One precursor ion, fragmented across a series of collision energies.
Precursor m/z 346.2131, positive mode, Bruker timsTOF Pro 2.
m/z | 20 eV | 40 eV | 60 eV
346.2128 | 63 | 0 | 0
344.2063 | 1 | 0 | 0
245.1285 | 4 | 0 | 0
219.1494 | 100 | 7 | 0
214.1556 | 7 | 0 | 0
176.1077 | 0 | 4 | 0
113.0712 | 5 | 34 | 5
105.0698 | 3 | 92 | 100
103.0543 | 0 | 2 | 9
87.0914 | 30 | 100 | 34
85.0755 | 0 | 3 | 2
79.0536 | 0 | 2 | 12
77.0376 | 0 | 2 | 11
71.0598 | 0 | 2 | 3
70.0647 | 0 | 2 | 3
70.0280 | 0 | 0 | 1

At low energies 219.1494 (C13H19N2O+) dominates the spectrum; 105.0698 (C8H9+) does so at high energies.
Q: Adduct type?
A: [M+H]+
Q: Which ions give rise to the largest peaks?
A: 219.1494 C13H19N2O+, 113.0712 C5H9N2O+, 105.0698 C8H9+, 87.0914 C4H11N2+, 79.0536 C6H7+, 77.0376 C6H5+
Q: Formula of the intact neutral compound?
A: C19H27N3O3
Q: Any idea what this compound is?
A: 4-[2-(4-methylphenyl)acetyl]-N-[(oxolan-2-yl)methyl]piperazine-1-carboxamide
Q: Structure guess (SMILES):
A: Cc1ccc(CC(=O)N2CCN(C(=O)NCC3CCCO3)CC2)cc1
